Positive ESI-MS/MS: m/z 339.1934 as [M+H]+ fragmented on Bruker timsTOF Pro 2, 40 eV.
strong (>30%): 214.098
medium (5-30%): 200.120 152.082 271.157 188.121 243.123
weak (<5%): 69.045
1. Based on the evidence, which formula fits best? C18H22N6O
2. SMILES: Cc1ccccc1-c1cc(NC(=O)NCCCn2ccnc2)n(C)n1
